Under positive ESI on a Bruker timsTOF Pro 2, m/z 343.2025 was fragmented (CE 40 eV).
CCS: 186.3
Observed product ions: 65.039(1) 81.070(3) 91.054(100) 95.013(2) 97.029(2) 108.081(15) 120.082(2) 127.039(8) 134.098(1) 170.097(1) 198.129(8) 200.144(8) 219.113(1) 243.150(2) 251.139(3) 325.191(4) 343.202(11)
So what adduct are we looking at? [M+H]+
So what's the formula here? C20H26N2O3
Main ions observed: 200.144 C14H18N+; 198.129 C14H16N+; 127.039 C6H7O3+; 108.081 C7H10N+; 91.054 C7H7+
Diagnostic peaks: 91.054 = benzyl/tropylium
Which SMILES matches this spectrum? COC(=O)C1(C(=O)NC2CCC3CN(Cc4ccccc4)CC32)CC1
